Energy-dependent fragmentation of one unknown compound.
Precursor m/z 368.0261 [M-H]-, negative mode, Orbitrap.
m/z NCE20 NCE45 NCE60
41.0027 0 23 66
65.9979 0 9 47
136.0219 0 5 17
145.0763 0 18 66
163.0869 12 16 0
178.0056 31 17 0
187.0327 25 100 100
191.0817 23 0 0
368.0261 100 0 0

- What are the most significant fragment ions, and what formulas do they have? 178.0056 C9H5ClNO-; 65.9979 C3NO-
- Which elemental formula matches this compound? C18H12ClN3O2S
- In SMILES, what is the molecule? N#Cc1c(NC(=O)c2cc(-c3ccccc3Cl)on2)sc2c1CCC2
- Compound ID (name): 5-(2-chlorophenyl)-N-(3-cyano-5,6-dihydro-4H-cyclopenta[b]thiophen-2-yl)-1,2-oxazole-3-carboxamide
